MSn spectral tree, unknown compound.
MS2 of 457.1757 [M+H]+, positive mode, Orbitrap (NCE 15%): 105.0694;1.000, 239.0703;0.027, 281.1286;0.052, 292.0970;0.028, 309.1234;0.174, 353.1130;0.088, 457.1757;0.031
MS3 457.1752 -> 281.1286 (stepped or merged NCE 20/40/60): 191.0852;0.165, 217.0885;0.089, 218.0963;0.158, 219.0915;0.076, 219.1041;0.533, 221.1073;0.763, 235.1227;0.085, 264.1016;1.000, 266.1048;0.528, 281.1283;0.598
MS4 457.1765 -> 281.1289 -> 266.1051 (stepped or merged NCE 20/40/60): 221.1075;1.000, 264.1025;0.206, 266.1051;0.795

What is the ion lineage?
C27H25N2O5+ -(C10H8O3)-> C17H17N2O2+ -(CH3)-> C16H14N2O2+
Candidate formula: C27H24N2O5. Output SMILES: Cc1noc(-c2ccc(-c3ccc(CC(=O)O)cc3)cc2)c1NC(=O)OC(C)c1ccccc1.
